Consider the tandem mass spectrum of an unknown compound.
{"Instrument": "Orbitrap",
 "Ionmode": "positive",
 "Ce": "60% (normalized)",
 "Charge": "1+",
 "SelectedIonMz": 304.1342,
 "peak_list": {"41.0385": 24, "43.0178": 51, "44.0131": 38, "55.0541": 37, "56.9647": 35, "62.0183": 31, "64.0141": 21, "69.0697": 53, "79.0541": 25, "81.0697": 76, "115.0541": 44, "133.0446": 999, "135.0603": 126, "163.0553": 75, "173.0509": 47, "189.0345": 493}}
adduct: [M+H]+
formula: C17H18FNO3
smiles: CC1(NC(=O)c2ccc(-c3ccc(F)cc3)o2)CCOCC1
